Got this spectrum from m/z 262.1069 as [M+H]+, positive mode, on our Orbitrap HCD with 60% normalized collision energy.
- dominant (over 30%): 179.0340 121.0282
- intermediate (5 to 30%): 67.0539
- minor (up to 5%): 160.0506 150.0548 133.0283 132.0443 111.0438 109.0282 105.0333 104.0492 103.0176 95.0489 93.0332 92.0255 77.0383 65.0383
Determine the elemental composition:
C14H15NO4
Candidate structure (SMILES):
O=C(O)COc1ccc(C(=O)N2CC=CCC2)cc1
